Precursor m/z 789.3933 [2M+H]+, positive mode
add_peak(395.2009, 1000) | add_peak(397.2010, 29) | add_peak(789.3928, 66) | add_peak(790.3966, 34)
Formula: C20H30N2O4S
Instrument: Bruker timsTOF Pro 2
Collision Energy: 20 eV
Ccs: 268.3
